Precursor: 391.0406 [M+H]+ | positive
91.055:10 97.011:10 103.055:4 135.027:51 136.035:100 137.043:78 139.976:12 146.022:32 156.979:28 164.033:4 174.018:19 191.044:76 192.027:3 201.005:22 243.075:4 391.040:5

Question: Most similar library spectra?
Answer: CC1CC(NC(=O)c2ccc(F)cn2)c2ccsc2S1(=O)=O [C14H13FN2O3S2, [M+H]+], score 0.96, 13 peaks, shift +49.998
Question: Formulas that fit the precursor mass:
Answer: C15H13F3N2O3S2 (+3.5 ppm), C13H13F2N4O4PS (-7.7 ppm), C11H16ClFN2O8S (+8.5 ppm); 237 CHNOPSFCl formulas within 10 ppm
Question: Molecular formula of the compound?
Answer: C15H13F3N2O3S2
Question: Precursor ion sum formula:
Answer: C15H14F3N2O3S2+
Question: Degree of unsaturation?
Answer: 9
Question: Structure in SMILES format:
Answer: CC1CC(NC(=O)c2ccc(C(F)(F)F)cn2)c2ccsc2S1(=O)=O
Question: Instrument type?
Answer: Bruker timsTOF Pro 2
Question: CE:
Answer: 20/40/60 eV combined
Question: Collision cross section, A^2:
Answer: 182.9
